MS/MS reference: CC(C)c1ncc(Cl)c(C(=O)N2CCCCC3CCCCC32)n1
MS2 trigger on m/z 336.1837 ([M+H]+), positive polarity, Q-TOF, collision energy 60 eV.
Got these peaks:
30-100% | 81.070 [C6H9+], 85.979, 112.990 [C4H2ClN2+]
5-30% | 67.055 [C5H7+], 77.039 [C6H5+], 79.054 [C6H7+], 95.086 [C7H11+], 142.029, 155.037 [C7H8ClN2+]
